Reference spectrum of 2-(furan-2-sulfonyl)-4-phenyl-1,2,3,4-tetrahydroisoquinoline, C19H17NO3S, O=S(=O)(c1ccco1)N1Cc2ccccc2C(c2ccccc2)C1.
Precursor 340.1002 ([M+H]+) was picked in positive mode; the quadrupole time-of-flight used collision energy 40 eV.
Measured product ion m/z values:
pk 83.0134 4, pk 91.0551 18, pk 115.0550 100, pk 130.0659 16, pk 130.9804 16, pk 165.0706 13, pk 178.0783 94, pk 180.0934 7, pk 191.0863 8, pk 192.0937 7, pk 193.1015 48, pk 208.1125 5
